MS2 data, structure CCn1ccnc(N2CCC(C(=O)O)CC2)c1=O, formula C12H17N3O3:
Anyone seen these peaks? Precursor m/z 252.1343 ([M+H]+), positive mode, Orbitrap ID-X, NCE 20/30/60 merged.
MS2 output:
(55.0542,0.043)
(67.0542,0.151)
(69.0447,0.076)
(95.0491,0.072)
(97.0396,0.221)
(112.0504,0.083)
(124.0505,0.314)
(125.0709,0.056)
(139.0740,0.039)
(140.0819,0.076)
(150.0662,0.242)
(152.0818,0.723)
(162.0662,0.036)
(178.0976,0.177)
(188.0819,0.047)
(204.1132,0.053)
(206.1289,1.000)
(216.1133,0.088)
(234.1239,0.948)
(252.1344,0.641)
